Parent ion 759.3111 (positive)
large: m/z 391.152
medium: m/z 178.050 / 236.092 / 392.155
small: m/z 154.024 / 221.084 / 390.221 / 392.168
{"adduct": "[2M+Na]+", "formula": "C18H20N6O3", "smiles": "CC(=O)N1CC(O)CC1c1nc(-c2ccc(-n3nc(C)cc3C)nc2)no1", "instrument": "Bruker timsTOF Pro 2", "collision_energy": "20/40/60 eV combined", "ccs": "264.8"}
